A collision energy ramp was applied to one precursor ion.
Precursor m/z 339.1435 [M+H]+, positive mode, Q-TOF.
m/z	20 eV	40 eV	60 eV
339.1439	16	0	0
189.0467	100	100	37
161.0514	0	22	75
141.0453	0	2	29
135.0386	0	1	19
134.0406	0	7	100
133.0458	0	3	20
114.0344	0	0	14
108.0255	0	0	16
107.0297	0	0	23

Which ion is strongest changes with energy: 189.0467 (C10H6FN2O+) at the low end, 134.0406 (C8H5FN+) at the high end.
{"fragments": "189.0467 C10H6FN2O+; 161.0514 C9H6FN2+; 141.0453 C9H5N2+; 134.0406 C8H5FN+; 107.0297 C7H4F+", "formula": "C16H17F3N4O", "smiles": "O=C(c1ccc(-n2cccn2)c(F)c1)N1CCN(CC(F)F)CC1"}
